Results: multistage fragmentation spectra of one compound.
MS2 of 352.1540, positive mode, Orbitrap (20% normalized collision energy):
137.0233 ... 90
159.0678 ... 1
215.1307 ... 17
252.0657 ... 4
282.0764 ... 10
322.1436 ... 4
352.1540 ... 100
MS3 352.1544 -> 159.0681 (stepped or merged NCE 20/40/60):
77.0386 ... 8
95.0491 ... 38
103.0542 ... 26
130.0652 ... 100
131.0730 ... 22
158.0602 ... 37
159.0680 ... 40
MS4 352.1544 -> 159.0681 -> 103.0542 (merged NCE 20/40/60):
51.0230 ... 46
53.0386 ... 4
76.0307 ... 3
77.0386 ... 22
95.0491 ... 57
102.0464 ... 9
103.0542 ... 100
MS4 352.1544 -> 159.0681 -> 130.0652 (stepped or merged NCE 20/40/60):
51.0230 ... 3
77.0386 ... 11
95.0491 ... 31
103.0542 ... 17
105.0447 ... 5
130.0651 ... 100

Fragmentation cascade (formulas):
C21H22NO4+ -(C11H13O3)-> C10H9NO+ -(C2H2NO)-> C8H7+
C21H22NO4+ -(C11H13O3)-> C10H9NO+ -(CHO)-> C9H8N+
- Precursor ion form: [M+H]+
- Molecular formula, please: C21H21NO4
- What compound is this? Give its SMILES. CCCCCN1C(=O)C2(COc3cc4c(cc32)OCO4)c2ccccc21
